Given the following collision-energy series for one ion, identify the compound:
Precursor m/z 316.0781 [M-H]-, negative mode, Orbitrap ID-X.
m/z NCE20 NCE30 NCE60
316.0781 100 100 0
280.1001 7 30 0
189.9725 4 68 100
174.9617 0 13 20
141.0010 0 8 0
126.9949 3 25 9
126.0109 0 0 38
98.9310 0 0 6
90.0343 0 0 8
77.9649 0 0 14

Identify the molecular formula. C14H20ClNO3S. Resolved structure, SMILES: O=S(=O)(NCC(O)C1CCCCC1)c1ccccc1Cl.
